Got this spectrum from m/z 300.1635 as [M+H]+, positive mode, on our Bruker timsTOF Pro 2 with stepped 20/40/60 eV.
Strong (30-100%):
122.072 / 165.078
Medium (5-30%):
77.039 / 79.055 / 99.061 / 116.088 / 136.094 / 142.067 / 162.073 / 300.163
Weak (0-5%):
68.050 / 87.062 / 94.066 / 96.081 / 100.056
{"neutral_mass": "299.1558", "precursor_ion": "C13H20F2N5O+", "fragments": "165.078 C7H9N4O+, 136.094 C6H12F2N+, 122.072 C6H8N3+", "formula": "C13H19F2N5O", "rdbe": "6", "groups": "urea; piperidine", "smiles": "CC1CN(C(=O)NCc2nc(C3CC3)n[nH]2)CCC1(F)F"}
